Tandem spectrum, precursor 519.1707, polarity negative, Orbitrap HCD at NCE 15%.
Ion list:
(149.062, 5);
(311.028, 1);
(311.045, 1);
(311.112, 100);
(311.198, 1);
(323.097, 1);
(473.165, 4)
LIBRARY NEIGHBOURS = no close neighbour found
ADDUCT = [M+HCOO]-
FORMULA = C21H30O12
NEUTRAL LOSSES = CH2O2 (formic acid from the adduct) to 473.165
CLASS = Organooxygen compounds / Carbohydrates and carbohydrate conjugates
NP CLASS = Shikimates and Phenylpropanoids > Phenylpropanoids (C6-C3) > Cinnamic acids and derivatives
SMILES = OCC1OC(Oc2ccc(CC=C)cc2OC2OC(CO)C(O)C(O)C2O)C(O)C(O)C1O
NAME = 3,4-Dihydroxyallylbenzene 3,4-di-O-glucoside
REPORTED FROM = Piper retrofractum, Alpinia officinarum
